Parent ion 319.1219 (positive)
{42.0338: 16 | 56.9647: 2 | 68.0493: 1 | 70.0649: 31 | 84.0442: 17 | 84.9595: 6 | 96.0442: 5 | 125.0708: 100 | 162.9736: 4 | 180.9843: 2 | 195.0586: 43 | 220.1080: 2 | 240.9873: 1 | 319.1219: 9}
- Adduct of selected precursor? [M+H]+
- What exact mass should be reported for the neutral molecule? 318.1150
- Possible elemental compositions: C11H23FO7S (-0.7 ppm), C15H18N4O2S (-1.3 ppm), C9H24Cl2N6S (-4.4 ppm); 28 CHNOPSFCl formulas within 5 ppm
- Best-fit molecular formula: C15H18N4O2S
- Report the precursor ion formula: C15H19N4O2S+
- Rings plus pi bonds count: 9
- Putative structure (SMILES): Cc1cc(OC2CCN(C(=O)Nc3cccs3)C2)nc(C)n1
- Proper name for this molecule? 3-[(2,6-dimethylpyrimidin-4-yl)oxy]-N-(thiophen-2-yl)pyrrolidine-1-carboxamide
- MS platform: Orbitrap ID-X, MSn scans merged into one pseudo-MS2
- Energy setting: merged NCE 20/30/40/60
